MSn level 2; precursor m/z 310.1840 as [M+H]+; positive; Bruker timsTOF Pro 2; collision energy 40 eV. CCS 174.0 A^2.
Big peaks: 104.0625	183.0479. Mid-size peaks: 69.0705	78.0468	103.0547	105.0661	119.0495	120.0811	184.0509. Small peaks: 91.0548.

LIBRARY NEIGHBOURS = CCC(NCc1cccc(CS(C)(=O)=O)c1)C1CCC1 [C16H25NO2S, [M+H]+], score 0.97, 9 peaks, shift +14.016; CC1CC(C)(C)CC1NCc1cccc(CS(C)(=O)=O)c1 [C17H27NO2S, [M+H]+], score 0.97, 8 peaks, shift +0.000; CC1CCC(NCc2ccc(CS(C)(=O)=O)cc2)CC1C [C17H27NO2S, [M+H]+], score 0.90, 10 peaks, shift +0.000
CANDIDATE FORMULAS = C17H27NO2S (+1.5 ppm), C9H23N7O5 (+2.1 ppm), C12H22F3N5O (-3.0 ppm); 16 CHNOPSFCl formulas within 10 ppm
FORMULA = C17H27NO2S
GROUPS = sulfone, secondary amine, benzene ring
SMILES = CCCC(NCc1cccc(CS(C)(=O)=O)c1)C1CCC1
